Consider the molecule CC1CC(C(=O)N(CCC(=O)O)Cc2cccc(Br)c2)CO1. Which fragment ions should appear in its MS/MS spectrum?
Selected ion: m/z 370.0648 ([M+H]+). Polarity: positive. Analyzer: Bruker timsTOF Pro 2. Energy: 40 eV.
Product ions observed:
67.055|2 C5H7+,83.050|8 C5H7O+,85.065|3 C5H9O+,90.047|2 C7H6+,113.060|2 C6H9O2+,168.965|100 C7H6Br+,197.992|18 C8H9BrN+,258.013|6 C10H13BrNO2+
CCS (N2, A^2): 175.1
